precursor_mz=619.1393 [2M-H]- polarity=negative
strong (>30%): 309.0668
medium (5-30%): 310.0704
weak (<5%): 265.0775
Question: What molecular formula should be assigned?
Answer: C12H14N4O4S
Question: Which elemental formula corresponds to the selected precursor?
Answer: C24H27N8O8S2-
Question: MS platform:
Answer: Bruker timsTOF Pro 2
Question: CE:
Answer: 20 eV
Question: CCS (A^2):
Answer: 228.8
